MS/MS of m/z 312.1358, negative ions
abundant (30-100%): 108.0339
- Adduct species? [M-H]-
- What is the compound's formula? C17H19N3O3
- Give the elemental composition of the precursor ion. C17H18N3O3-
- Molecular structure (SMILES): c1nc(Oc2ccc(C)cc2OC)ccc1NC(=O)NCC=C
- MS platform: Bruker timsTOF Pro 2
- Energy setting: 60 eV
- CCS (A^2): 185.3
